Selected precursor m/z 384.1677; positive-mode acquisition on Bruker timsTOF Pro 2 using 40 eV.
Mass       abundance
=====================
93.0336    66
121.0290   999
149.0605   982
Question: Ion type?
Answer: [M+H]+
Question: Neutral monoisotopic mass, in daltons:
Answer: 383.1594
Question: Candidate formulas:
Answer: C12H27ClN7O3P (+0.7 ppm), C17H26FN5S2 (-2.5 ppm), C11H25F4N5O3S (-2.6 ppm), C19H21N5O4 (+2.8 ppm), C17H18FN9O (-3.7 ppm); 80 CHNOPSFCl formulas within 10 ppm
Question: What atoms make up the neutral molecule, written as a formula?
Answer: C19H21N5O4
Question: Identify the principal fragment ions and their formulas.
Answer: 149.0605 C9H9O2+, 121.0290 C7H5O2+, 93.0336 C6H5O+
Question: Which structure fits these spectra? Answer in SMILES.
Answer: CCOc1ccc(C(=O)N2CCOCC2c2noc(-c3cnn(C)c3)n2)cc1
